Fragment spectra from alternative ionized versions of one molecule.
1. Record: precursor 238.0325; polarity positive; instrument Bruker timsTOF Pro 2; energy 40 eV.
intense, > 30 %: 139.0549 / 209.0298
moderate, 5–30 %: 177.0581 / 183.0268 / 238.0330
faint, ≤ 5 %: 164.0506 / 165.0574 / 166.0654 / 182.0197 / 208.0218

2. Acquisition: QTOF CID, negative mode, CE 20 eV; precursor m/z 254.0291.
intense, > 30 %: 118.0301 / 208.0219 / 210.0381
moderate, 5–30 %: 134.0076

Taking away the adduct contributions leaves 255.0358 from 238.0325 as [M+H-H2O]+, 255.0364 from 254.0291 as [M-H]-.
Question: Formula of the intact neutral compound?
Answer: C14H9NO2S
Question: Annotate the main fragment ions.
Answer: from the [M+H-H2O]+ precursor, 209.0298 C13H7NS+, 208.0218 C13H6NS+, 183.0268 C12H7S+
Question: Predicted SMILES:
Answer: O=C(O)c1ccccc1Sc1ccccc1C#N
